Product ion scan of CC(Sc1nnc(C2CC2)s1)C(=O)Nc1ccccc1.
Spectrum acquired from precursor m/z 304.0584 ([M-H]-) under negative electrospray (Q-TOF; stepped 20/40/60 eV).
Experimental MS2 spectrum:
89.948 3
117.046 35
156.990 100
216.060 52
304.059 7
